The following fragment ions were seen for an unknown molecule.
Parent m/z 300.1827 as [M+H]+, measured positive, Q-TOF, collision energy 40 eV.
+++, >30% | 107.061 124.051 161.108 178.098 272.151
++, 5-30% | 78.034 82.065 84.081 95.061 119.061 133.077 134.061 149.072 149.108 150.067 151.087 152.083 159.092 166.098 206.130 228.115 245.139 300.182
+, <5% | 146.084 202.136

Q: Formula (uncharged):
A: C16H21N5O
Q: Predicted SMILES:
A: CCOc1cc(N2CCC(CNc3ccccn3)C2)ncn1
